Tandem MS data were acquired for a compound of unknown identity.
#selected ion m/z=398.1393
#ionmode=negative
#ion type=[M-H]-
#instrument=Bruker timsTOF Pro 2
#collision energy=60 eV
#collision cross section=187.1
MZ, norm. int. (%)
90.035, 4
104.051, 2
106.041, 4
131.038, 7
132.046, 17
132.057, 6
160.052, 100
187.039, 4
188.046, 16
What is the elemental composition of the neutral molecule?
C20H22ClN5O2
Contained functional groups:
amide; aniline nitrogen; benzene ring; pyrazole; pyrimidine; aryl chloride
Annotated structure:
Cc1[nH]c2ccnn2c(=O)c1CC(=O)N1CCCN(c2ccccc2Cl)CC1
